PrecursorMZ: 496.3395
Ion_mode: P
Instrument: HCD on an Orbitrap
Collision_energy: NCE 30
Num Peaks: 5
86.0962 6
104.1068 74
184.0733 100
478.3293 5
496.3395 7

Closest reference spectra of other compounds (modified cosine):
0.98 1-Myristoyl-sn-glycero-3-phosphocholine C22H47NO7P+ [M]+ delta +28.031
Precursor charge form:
[M]+
Formula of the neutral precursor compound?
C24H51NO7P+
Key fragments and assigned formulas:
184.0733 C5H15NO4P+, 104.1068 C5H14NO+, 86.0962 C5H12N+
Compound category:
Glycerophospholipids / Glycerophosphocholines
Detected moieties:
ester, alcohol, quaternary ammonium, phosphate, long alkyl chain
Connectivity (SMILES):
C(=O)(CCCCCCCCCCCCCCC)OCC(O)COP(=O)(O)OCC[N+](C)(C)C
